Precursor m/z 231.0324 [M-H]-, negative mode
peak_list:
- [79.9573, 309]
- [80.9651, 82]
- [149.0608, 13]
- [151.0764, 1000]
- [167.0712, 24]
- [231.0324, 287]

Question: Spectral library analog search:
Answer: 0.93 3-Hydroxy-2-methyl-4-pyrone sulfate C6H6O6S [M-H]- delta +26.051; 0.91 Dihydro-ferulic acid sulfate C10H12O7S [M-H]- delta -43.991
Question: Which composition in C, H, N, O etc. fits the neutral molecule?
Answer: C9H12O5S
Question: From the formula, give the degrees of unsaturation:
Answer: 4
Question: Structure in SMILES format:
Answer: Cc1cc(OS(=O)(=O)O)c(C)c(O)c1C
Question: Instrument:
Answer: Orbitrap ID-X
Question: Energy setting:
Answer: NCE 30
